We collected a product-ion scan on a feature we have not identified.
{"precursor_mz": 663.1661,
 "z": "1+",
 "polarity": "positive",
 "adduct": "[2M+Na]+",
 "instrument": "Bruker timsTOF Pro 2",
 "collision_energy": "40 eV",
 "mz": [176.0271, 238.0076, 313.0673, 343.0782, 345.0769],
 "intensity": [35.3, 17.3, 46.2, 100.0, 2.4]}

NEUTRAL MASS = 320.0882
PRECURSOR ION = C34H34F2NaO6S2+
FORMULA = C17H17FO3S
RDBE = 9
GROUPS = benzene ring, aryl fluoride
SMILES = Cc1ccc(CS(=O)Cc2cc(F)cc3c2OCOC3)cc1
